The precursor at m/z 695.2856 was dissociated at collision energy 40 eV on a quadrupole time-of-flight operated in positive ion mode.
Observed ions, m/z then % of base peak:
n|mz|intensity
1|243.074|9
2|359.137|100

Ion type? [2M+Na]+
Theoretical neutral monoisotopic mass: 336.1474
Formula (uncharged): C20H20N2O3
Annotated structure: COC(=O)c1cccc(C(=O)N(C2CC2)C2CCc3ccccc32)n1
